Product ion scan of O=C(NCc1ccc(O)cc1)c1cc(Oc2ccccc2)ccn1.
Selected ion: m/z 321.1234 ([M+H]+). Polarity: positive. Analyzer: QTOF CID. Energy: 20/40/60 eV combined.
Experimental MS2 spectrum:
{"peaks": {"215.0822": 99, "198.0556": 10, "188.0706": 2, "170.0607": 84, "152.0499": 3, "142.0659": 3, "140.0498": 3, "115.0544": 24, "107.0494": 100, "79.0541": 3, "77.0386": 18}}
